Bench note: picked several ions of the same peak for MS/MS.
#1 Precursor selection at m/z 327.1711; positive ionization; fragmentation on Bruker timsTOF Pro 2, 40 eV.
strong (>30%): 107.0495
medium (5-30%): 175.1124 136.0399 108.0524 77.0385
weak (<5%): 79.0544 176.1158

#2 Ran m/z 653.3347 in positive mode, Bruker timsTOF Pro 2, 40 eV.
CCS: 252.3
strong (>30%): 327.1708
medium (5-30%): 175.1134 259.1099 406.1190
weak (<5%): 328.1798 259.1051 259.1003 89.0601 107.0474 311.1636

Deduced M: 326.1638 from 327.1711 as [M+H]+, 326.1637 from 653.3347 as [2M+H]+.
Which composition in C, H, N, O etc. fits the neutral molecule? C19H22N2O3. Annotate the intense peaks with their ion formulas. from the [M+H]+ precursor, 175.1124 C12H15O+; 136.0399 C7H6NO2+; 107.0495 C7H7O+; 79.0544 C6H7+; 77.0385 C6H5+. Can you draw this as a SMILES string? c1c(CNC(=O)c2c[nH]c(C)cc2=O)cccc1OC1CCCC1.
